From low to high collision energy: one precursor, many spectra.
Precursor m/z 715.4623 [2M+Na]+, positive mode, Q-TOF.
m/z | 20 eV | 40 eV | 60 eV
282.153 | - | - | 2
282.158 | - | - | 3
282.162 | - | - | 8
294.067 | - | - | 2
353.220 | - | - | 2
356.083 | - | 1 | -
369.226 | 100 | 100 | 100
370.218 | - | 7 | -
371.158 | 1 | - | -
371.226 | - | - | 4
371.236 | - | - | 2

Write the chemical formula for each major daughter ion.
369.226 C19H30N4NaO2+
Chemical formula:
C19H30N4O2
Structure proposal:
CN(C)C(=O)CC1(O)CCCN(Cc2ccc(N3CCCC3)nc2)C1
